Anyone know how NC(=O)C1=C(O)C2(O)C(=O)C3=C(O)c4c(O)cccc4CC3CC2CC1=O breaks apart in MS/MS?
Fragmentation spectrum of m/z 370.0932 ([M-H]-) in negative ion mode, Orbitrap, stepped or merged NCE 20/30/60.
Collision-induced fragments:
257.081 <100> "C15H13O4-"
327.086 <62> "C18H15O6-"
239.071 <39> "C15H11O3-"
370.091 <37> "C19H16NO7-"
283.060 <28> "C16H11O5-"
285.076 <26> "C16H13O5-"
224.047 <16> "C14H8O3-"
353.065 <14> "C19H13O7-"
243.065 <11> "C14H11O4-"
182.046 <9> "C8H8NO4-"
229.086 <8> "C14H13O3-"
309.076 <8> "C18H13O5-"
159.045 <7> "C10H7O2-"
86.024 <6> "C3H4NO2-"
211.076 <5> "C14H11O2-"
238.063 <5> "C15H10O3-"
